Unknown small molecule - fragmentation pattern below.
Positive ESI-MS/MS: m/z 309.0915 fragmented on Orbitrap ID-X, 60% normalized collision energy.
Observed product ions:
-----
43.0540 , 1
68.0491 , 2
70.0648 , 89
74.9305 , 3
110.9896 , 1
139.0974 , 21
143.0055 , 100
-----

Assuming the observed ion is [M+H]+, M is 309.0915 - 1.0073 = 308.0842 Da.
Taking C14H14ClFN4O from the 31 candidates at 5 ppm (+0.7 ppm error, RDBE 9).
Fragment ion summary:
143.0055 C7H5ClF+, loss of C7H10N4O
139.0974 C6H11N4+, loss of C8H4ClFO
70.0648 C4H8N+, loss of C10H7ClFN3O; pyrrolinium (proline/pyrrolidine immonium)
Assign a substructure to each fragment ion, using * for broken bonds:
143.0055 *Cc1c(F)cccc1Cl
139.0974 *N1CCC(n2nccn2)C1
70.0648 *C1CCN(*)C1
Note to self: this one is O=C(Cc1c(F)cccc1Cl)N1CCC(n2nccn2)C1, C14H14ClFN4O.
